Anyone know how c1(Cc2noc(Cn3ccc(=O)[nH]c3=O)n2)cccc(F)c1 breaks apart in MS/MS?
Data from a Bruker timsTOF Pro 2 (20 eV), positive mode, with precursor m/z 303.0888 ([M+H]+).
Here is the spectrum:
strong (>30%): m/z 109.0453 / 125.0351 / 151.0673 / 153.0298
medium (5-30%): m/z 82.0295 / 136.0578 / 260.0834 / 303.0892
Collision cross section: 166.3
